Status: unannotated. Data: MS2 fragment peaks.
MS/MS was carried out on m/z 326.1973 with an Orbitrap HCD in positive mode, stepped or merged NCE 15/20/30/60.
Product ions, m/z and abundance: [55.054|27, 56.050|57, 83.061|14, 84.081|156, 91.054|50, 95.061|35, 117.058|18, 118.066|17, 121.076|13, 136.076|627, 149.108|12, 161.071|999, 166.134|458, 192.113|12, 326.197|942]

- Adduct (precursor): [M+H]+
- Predicted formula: C18H23N5O
- Structural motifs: urea, pyridine, piperidine, pyrazole
- Structure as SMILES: Cn1nccc1C1CCN(C(=O)Nc2ccc3c(n2)CCC3)CC1
